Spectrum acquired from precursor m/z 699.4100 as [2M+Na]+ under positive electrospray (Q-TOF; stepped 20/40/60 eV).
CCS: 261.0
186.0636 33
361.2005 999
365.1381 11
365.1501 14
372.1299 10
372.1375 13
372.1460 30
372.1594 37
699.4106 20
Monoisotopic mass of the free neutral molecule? 338.2107. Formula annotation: C20H26N4O. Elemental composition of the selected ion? C40H52N8NaO2+. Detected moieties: urea; benzene ring; piperidine; pyrazole. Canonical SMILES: CC1(c2ccccc2)CCCN(C(=O)NC2CCCc3cn[nH]c32)C1.
